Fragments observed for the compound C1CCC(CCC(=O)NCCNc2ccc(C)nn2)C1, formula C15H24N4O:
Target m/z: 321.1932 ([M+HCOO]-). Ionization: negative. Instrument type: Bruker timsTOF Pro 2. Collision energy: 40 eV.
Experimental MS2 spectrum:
dominant: 151.0984 [C7H11N4-] / 108.0563 [C5H6N3-]
intermediate: 134.0735 [C7H8N3-]
minor: 275.1849 / 93.0460 [C5H5N2-]
CCS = 182.0
